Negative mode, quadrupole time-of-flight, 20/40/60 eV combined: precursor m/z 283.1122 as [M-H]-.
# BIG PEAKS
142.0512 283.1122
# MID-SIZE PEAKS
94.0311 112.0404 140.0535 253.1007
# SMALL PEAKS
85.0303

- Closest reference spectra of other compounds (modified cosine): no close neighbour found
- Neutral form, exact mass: 284.1195
- Possible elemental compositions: C13H20N2O3S (0.0 ppm), C11H14F2N6O (-0.8 ppm), C13H18ClFN4 (-3.3 ppm), C15H21ClO3 (+5.5 ppm), C18H17FO2 (-6.3 ppm); 32 CHNOPSFCl formulas within 10 ppm
- Assigned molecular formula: C13H20N2O3S
- Count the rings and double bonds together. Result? 5
- Can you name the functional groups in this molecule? amide; alcohol; thiazole
- Structure, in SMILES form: N(CC1(CO)COC1)C(=O)c1cnc(C(C)(C)C)s1
